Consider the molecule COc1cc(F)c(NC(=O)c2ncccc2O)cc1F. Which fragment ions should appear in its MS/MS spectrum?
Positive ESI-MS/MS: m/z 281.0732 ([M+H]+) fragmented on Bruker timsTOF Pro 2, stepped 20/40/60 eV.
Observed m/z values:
66.034 <5>[C4H4N+]  67.018 <3>  94.029 <100>[C5H4NO+]  122.024 <73>[C6H4NO2+]  127.056 <2>[C7H8FO+]  160.057 <3>[C7H8F2NO+]  263.063 <15>[C13H9F2N2O2+]  281.074 <14>[C13H11F2N2O3+]
